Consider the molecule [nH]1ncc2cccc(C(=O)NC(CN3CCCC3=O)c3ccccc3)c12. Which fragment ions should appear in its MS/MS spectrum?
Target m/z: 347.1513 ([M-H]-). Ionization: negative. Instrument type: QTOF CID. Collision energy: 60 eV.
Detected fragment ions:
Abundant, over 30%: 117.046 [C7H5N2-]. Less abundant, 5 to 30%: 84.046 [C4H6NO-],159.057 [C9H7N2O-],116.038 [C7H4N2-]. Low abundance, up to 5%: 246.068,244.088 [C16H10N3-].
CCS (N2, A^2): 185.8
